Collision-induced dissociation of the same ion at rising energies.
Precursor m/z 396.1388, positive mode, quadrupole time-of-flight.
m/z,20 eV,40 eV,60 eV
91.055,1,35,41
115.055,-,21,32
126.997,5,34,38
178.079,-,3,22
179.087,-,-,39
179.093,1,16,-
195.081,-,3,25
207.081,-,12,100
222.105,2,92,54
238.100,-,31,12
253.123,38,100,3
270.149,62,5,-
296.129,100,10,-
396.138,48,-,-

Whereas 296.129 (C18H18NO3+) is the most intense fragment under gentle conditions, 207.081 (C15H11O+) prevails under harsh ones.
Adduct: [M+H]+
Fragments: 296.129 C18H18NO3+; 270.149 C17H20NO2+; 253.123 C17H17O2+; 207.081 C15H11O+; 195.081 C14H11O+; 179.093 C10H13NO2+; 179.087 C14H11+; 178.079 C14H10+
Formula: C21H21N3O3S
Smiles: c1cccc(C2c3cc(OC)c(OC)cc3CCN2C(=O)Nc2nccs2)c1
